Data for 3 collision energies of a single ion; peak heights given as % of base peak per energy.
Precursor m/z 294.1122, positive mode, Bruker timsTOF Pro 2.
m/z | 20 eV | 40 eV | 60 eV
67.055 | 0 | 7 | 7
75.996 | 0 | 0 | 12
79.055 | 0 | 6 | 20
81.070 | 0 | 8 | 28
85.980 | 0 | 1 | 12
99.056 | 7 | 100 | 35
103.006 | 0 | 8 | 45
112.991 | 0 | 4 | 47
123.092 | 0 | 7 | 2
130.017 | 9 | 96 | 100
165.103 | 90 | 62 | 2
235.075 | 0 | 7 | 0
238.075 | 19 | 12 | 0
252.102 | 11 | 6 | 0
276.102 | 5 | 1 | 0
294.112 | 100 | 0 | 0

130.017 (C4H5ClN3+) becomes the base peak at high energy, while 294.112 (C13H17ClN5O+) holds that role at low energy.
What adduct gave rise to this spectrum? [M+H]+. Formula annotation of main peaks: 252.102 C11H15ClN5+; 165.103 C9H13N2O+; 130.017 C4H5ClN3+; 112.991 C4H2ClN2+; 99.056 C4H7N2O+; 81.070 C6H9+; 79.055 C6H7+. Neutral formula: C13H16ClN5O. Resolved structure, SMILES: n1nc(C)oc1CC1CCC(Nc2ncc(Cl)cn2)C1. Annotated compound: 5-chloro-N-[(1S,3R)-3-[(5-methyl-1,3,4-oxadiazol-2-yl)methyl]cyclopentyl]pyrimidin-2-amine.
